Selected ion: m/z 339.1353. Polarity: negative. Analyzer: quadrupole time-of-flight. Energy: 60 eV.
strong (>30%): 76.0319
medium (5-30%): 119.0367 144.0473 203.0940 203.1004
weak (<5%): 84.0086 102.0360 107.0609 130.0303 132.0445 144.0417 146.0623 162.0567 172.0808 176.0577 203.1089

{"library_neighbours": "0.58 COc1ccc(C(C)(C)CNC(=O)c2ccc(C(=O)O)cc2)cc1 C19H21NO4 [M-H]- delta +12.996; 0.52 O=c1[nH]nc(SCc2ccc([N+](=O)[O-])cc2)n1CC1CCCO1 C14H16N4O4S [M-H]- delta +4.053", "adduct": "[M-H]-", "candidate_formulas": "C19H20N2O4 (+0.8 ppm), C20H21FN2S (+4.8 ppm), C14H26FO6P (-7.4 ppm); 64 CHNOPSFCl formulas within 10 ppm", "formula": "C19H20N2O4", "fragments": "144.0473 C9H6NO-; 132.0445 C8H6NO-; 76.0319 C6H4-", "groups": "carboxylic acid; amide; benzene ring; pyridine", "smiles": "O=C(O)c1ccc(C(=O)N(Cc2ccncc2)CC2CCCO2)cc1"}
